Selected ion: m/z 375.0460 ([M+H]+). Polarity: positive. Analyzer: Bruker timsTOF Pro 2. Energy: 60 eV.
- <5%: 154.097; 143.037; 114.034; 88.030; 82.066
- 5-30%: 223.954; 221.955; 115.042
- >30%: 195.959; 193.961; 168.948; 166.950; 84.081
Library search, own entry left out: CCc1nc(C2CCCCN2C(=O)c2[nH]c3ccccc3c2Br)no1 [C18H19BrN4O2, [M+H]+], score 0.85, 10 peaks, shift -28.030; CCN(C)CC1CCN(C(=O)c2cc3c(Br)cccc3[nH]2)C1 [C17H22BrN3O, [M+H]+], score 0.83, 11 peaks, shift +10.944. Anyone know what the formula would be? C16H15BrN4O2. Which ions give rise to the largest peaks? 221.955 C9H5BrNO+, 193.961 C8H5BrN+, 84.081 C5H10N+. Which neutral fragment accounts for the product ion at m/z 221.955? C7H11N3O. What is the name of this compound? 3-bromo-2-[2-(1,2,4-oxadiazol-3-yl)piperidine-1-carbonyl]-1H-indole. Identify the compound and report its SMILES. O=C(c1[nH]c2ccccc2c1Br)N1CCCCC1c1ncon1.
